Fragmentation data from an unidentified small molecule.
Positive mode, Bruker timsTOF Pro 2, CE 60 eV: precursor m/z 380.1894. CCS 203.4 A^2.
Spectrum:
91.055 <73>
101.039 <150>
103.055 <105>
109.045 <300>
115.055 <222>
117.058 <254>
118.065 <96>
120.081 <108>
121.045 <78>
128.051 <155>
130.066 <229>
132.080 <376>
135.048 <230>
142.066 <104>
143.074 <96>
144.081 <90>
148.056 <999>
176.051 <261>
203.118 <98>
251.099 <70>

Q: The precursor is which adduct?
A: [M+H]+
Q: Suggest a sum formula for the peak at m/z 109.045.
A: C7H6F+
Q: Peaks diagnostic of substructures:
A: 109.045 = fluorobenzyl, 91.055 = benzyl/tropylium
Q: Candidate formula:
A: C21H22FN5O
Q: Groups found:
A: amide; tertiary amine; benzene ring; aryl fluoride
Q: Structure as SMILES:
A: CCN1CCc2c(cccc2NC(=O)c2cn(-c3ccc(F)cc3C)nn2)C1
